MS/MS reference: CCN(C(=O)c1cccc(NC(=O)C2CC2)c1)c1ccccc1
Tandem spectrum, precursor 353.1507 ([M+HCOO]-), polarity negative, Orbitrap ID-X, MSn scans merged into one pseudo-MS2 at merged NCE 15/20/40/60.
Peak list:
41.9983 (0.029) | 44.9977 (0.229) | 90.0349 (0.031) | 92.0505 (0.027) | 159.0689 (0.131) | 166.0661 (0.042) | 168.0817 (0.155) | 185.0718 (0.035) | 213.1031 (0.039) | 236.1078 (0.051) | 239.1187 (0.126) | 307.1451 (1.000)
